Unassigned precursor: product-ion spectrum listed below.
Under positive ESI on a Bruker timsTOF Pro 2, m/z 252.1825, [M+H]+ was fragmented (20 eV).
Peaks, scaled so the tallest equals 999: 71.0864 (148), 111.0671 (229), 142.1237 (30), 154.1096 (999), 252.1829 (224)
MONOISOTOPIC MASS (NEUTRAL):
251.1746
Ion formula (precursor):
C12H22N5O+
Can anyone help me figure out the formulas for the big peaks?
154.1096 C6H12N5+; 111.0671 C4H7N4+; 71.0864 C5H11+
Fragment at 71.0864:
C5H11+
Going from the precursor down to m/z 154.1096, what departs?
C6H10O
Anyone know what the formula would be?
C12H21N5O
From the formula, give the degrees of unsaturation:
5
Which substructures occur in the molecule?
amide
Identify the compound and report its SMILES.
CC(NC(=O)C(C)(C)CC)c1nnnn1C1CC1
